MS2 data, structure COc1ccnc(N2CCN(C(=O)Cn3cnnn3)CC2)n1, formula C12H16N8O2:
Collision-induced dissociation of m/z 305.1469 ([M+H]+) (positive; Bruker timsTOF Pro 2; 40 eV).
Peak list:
mass           INTENSITY (%)  label
152.0823       100            C7H10N3O+
178.0976       67             C9H12N3O+
109.0399       48             C5H5N2O+
126.0664       40             C5H8N3O+
138.0669       32             C6H8N3O+
179.0966       22
193.1091       20             C9H13N4O+
150.0664       18             C7H8N3O+
164.0821       17             C8H10N3O+
95.0609        12             C5H7N2+
83.0605        11             C4H7N2+
176.0818       9              C9H10N3O+
